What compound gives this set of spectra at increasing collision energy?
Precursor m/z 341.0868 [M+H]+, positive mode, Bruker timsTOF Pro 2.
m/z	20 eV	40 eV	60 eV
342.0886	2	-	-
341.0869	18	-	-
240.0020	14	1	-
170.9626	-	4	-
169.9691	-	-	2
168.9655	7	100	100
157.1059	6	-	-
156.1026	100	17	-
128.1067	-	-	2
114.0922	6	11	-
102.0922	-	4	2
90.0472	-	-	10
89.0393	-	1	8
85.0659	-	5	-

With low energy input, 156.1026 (C8H14NO2+) is the prominent product ion; with high energy input, 168.9655 (C7H6Br+) is.
{"fragments": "240.0020 C10H11BrNO+; 168.9655 C7H6Br+; 156.1026 C8H14NO2+; 114.0922 C6H12NO+; 90.0472 C7H6+", "formula": "C15H21BrN2O2", "smiles": "CC(C)(C)C(=O)NCCC(=O)NCc1ccc(Br)cc1"}
